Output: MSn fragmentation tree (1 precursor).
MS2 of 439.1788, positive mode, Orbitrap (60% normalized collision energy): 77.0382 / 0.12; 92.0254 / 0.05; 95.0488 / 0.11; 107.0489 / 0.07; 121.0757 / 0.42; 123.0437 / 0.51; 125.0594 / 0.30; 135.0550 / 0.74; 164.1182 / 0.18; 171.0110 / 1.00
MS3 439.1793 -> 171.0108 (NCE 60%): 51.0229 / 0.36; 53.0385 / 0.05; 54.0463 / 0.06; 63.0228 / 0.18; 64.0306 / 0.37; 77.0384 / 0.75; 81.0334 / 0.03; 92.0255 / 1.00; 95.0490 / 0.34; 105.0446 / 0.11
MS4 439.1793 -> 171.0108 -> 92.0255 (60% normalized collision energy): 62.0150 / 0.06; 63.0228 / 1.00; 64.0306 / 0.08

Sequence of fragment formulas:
C23H27N4O3S+ -(C16H20N4)-> C7H7O3S+ -(CH3O2S)-> C6H4O+
Fragmented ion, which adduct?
[M+H]+
Give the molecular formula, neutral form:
C23H26N4O3S
Annotation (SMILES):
COc1ccc(S(=O)(=O)Nc2ccc(CN3CCN(c4ccccn4)CC3)cc2)cc1
